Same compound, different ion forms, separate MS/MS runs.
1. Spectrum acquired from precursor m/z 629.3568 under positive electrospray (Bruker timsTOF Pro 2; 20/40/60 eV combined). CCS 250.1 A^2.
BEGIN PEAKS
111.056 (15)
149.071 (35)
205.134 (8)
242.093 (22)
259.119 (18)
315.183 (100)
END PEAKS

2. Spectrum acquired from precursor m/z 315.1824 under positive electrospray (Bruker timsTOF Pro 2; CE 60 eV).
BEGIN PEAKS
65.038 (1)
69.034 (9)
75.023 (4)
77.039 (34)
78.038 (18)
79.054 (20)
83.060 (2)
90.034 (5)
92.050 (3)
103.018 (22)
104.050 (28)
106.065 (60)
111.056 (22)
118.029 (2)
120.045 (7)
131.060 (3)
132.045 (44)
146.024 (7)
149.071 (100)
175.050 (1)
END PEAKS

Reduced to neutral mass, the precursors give 314.1748 from 629.3568 as [2M+H]+, 314.1751 from 315.1824 as [M+H]+.
Q: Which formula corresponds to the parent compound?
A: C17H22N4O2
Q: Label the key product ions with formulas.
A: from the [2M+H]+ precursor, 315.183 C17H23N4O2+, 259.119 C13H15N4O2+, 242.093 C13H12N3O2+, 149.071 C8H9N2O+, 111.056 C5H7N2O+
Q: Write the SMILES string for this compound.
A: CC(C)(C)NC(=O)c1ccc(NCc2nnc(C3CC3)o2)cc1
